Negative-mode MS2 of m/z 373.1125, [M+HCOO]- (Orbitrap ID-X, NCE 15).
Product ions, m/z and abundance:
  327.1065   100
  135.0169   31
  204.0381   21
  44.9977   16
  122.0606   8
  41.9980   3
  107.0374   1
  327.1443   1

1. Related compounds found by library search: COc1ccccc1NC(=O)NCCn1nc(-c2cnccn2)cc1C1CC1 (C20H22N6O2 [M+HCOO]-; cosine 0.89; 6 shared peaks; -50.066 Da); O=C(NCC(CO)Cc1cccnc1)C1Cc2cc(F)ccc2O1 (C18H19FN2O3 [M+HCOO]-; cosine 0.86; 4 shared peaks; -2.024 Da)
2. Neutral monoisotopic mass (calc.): 328.1147
3. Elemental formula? C14H15F3N4O2
4. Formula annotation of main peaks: 327.1065 C14H14F3N4O2-; 135.0169 C4H2F3N2-; 122.0606 C7H8NO-
5. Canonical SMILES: FC(F)(F)c1ccn(CCNC(=O)Nc2cccc(OC)c2)n1
